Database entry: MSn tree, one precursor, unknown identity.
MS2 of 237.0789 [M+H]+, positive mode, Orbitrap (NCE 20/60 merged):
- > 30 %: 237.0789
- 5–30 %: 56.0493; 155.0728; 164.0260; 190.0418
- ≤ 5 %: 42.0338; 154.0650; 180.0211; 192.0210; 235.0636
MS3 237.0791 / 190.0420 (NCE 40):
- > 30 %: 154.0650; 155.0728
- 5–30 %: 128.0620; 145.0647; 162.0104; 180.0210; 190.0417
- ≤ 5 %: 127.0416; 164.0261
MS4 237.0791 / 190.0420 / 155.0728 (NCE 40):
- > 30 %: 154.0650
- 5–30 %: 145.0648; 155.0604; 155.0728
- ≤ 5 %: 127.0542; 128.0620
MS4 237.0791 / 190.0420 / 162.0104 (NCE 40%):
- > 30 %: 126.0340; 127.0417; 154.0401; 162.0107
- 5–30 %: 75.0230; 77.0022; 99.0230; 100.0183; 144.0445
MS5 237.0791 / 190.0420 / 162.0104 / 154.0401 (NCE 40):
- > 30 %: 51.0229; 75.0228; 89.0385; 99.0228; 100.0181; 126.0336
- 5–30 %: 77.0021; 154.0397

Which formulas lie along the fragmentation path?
C12H14ClN2O+, minus CH5NO gives C11H9ClN+, minus Cl gives C11H9N+
C12H14ClN2O+, minus CH5NO gives C11H9ClN+, minus C2H4 gives C9H5ClN+
Which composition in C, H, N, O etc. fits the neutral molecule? C12H13ClN2O. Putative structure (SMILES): C1CNCCC12C(=O)Nc1cc(Cl)ccc12.
